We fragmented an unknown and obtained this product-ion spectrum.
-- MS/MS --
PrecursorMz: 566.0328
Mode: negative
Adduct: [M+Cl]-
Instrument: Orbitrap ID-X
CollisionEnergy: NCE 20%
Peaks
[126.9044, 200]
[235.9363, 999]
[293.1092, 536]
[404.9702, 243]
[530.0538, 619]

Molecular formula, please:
C21H21F3IN3O2
Can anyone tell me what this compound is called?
Cobimetinib
Output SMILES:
O=C(c1ccc(F)c(F)c1Nc1ccc(I)cc1F)N1CC(O)(C2CCCCN2)C1
